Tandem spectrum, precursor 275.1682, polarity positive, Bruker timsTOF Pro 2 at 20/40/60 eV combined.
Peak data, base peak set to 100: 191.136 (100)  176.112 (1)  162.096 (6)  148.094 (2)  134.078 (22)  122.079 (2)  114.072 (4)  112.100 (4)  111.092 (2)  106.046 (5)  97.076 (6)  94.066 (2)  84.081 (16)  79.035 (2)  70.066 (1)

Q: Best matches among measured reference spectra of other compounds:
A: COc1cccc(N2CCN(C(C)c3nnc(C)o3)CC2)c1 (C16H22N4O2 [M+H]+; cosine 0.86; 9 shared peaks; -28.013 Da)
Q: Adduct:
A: [M+H]+
Q: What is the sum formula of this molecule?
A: C12H20F2N4O
Q: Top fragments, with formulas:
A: 191.136 C9H17F2N2+, 162.096 C7H12F2N2+, 134.078 C6H10F2N+, 114.072 C6H9FN+, 112.100 C6H12N2+, 106.046 C4H6F2N+, 97.076 C5H9N2+, 84.081 C5H10N+
Q: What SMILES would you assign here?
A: Cc1noc(C(C)N2CCN(CC(C)(F)F)CC2)n1
Q: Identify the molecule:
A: 1-(2,2-difluoropropyl)-4-[1-(3-methyl-1,2,4-oxadiazol-5-yl)ethyl]piperazine
